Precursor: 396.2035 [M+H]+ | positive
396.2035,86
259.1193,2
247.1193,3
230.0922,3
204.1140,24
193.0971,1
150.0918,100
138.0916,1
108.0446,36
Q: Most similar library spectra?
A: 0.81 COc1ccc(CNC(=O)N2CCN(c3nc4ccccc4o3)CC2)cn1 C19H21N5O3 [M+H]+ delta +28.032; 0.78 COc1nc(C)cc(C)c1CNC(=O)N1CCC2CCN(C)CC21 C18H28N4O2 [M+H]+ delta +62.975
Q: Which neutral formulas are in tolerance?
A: C21H25N5O3 (+1.2 ppm), C19H32F3NS2 (+8.6 ppm), C17H29N7S2 (+9.2 ppm); 61 CHNOPSFCl formulas within 10 ppm
Q: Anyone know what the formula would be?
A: C21H25N5O3
Q: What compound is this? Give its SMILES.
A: CCCOc1ccc(CNC(=O)N2CCN(c3nc4ccccc4o3)CC2)cn1
Q: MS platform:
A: Bruker timsTOF Pro 2
Q: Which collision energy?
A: 20 eV
Q: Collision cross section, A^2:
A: 187.0
